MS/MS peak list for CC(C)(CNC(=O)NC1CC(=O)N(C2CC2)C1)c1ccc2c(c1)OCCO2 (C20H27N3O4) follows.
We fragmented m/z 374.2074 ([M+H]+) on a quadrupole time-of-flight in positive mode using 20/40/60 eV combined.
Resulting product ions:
96.081 41 C6H10N+
124.076 100 C7H10NO+
141.103 34 C7H13N2O+
149.061 55 C9H9O2+
191.108 58 C12H15O2+
234.114 18 C13H16NO3+
251.140 43 C13H19N2O3+
374.208 80 C20H28N3O4+
Collision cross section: 183.9
